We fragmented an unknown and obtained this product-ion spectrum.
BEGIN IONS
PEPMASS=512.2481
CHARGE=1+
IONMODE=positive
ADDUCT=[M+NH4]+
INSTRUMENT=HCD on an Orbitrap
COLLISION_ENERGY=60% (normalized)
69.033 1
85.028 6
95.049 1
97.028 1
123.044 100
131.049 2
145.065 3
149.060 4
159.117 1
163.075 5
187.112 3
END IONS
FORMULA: C25H34O10
SMILES: OCC1OC(OC(CCCCc2ccc(O)c(O)c2)CCc2ccc(O)c(O)c2)C(O)C(O)C1O
NAME: Rubranoside A
